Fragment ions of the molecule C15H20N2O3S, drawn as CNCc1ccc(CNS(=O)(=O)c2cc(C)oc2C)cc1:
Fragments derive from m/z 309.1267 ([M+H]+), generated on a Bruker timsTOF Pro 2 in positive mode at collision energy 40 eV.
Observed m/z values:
159.012, 17
120.081, 11
118.066, 39
111.044, 16
105.070, 34
103.054, 3
93.070, 2
91.054, 100
